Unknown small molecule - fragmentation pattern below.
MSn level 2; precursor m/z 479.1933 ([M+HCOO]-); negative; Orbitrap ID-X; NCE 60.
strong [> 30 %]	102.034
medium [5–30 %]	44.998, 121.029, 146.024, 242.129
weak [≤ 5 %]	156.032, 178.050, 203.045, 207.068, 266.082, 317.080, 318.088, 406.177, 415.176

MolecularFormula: C24H26N4O4. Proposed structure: COC(=O)c1ccc(C(=O)NCc2nn(CCN3CCCC3)c(=O)c3ccccc23)cc1.
